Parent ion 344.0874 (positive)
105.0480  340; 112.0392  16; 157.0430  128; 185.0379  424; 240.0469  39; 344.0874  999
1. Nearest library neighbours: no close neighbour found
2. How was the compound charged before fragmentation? [M+H]+
3. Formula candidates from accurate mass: C14H15F2N3O3S (-0.3 ppm), C10H18ClF4NO5 (-2.4 ppm), C9H18F5N3OS2 (-3.0 ppm); 46 CHNOPSFCl formulas within 5 ppm
4. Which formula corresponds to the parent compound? C14H15F2N3O3S
5. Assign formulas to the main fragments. 185.0379 C7H9N2O2S+, 157.0430 C6H9N2OS+, 105.0480 C3H9N2S+
6. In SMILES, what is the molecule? CN=C1SC(CC(=O)Nc2ccc(OC(F)F)cc2)C(=O)N1C
7. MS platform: Orbitrap ID-X
8. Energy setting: 20% (normalized)
